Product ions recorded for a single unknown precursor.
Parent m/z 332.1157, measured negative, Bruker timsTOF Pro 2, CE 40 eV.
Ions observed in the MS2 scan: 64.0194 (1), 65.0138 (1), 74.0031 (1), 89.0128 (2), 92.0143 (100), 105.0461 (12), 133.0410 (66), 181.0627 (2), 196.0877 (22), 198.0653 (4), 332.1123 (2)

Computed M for [M-H]-: 332.1157 + 1.0073 = 333.1230
Formula: C18H15N5O2, +1.2 ppm, RDBE 14 (one of 57 candidates at 10 ppm).
Sub-formulas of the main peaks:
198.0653 C11H8N3O-, loss of C7H6N2O
133.0410 C7H5N2O-, loss of C11H9N3O
105.0461 C6H5N2-, loss of C12H9N3O2
Bond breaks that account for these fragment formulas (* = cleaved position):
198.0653 *C(=O)Nc1cccc(-c2nccn2C)c1
133.0410 *c1cc(-c2ccco2)[nH]n1
In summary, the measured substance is Cn1ccnc1-c1cccc(NC(=O)c2cc(-c3ccco3)[nH]n2)c1, of composition C18H15N5O2.
